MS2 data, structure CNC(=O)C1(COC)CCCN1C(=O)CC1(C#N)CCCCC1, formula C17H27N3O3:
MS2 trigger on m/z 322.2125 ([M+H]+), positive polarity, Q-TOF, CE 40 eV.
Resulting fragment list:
114.0922:999[C6H12NO+] 290.1873:100[C16H24N3O2+] 82.0665:99[C5H8N+] 95.0868:77[C7H11+] 141.1031:76[C7H13N2O+] 263.1770:65[C15H23N2O2+] 100.0768:57[C5H10NO+] 110.0610:41[C6H8NO+] 247.1451:41[C14H19N2O2+] 122.0973:35[C8H12N+] 123.0932:35[C7H11N2+] 150.0925:32[C9H12NO+] 84.0820:31[C5H10N+] 81.0712:22[C6H9+]
